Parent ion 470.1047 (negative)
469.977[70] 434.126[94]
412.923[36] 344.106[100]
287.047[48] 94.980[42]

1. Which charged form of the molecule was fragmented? [M+Cl]-
2. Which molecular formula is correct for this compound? C24H22ClN3O3
3. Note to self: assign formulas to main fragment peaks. 434.126 C24H21ClN3O3-
4. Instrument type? Orbitrap ID-X
5. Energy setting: NCE 30%
